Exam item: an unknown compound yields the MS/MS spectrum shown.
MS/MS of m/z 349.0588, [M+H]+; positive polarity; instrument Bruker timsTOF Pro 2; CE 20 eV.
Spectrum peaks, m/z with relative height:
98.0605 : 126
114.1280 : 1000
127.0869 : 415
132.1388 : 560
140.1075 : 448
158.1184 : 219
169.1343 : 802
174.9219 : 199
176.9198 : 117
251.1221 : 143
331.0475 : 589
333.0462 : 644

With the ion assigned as [M+H]+, the free molecule has mass 349.0588 - 1.0073 = 348.0515.
Allowing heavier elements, C13H21BrN2O2S fits at +2.3 ppm (RDBE 4).
Peak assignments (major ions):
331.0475 C13H20BrN2OS+, loss of water (H2O)
169.1343 C9H17N2O+, loss of C4H5BrOS
140.1075 C8H14NO+, loss of C5H8BrNOS
132.1388 C7H18NO+, loss of C6H4BrNOS
114.1280 C7H16N+, loss of C6H6BrNO2S
This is 1-[(5-bromothiophen-2-yl)methyl]-3-(2-hydroxy-2-methylpropyl)-3-(propan-2-yl)urea (C13H21BrN2O2S): CC(C)N(CC(C)(C)O)C(=O)NCc1ccc(Br)s1
